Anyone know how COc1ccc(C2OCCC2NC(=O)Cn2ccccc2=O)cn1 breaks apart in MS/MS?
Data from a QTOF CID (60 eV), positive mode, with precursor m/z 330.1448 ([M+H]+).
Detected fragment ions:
**Minor, up to 5%** 160.0636; 122.0604
**Moderate, 5 to 30%** 136.0398; 78.0341
**Major, over 30%** 108.0448; 80.0496
Ion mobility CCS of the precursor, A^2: 168.8
